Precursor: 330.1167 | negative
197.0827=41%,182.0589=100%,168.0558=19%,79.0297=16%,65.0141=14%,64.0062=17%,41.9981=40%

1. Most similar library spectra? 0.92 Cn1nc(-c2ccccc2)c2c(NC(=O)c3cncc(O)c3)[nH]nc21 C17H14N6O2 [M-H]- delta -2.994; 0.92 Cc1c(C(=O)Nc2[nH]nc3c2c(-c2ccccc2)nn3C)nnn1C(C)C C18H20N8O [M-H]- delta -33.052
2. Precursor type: [M-H]-
3. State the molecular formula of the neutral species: C16H15F2N5O
4. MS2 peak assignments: 197.0827 C11H9N4-, 182.0589 C10H6N4-, 41.9981 CNO-
5. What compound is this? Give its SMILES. Cn1nc(-c2ccccc2)c2c(NC(=O)C3CC3C(F)F)[nH]nc21
6. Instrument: Orbitrap ID-X
7. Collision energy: NCE 60%
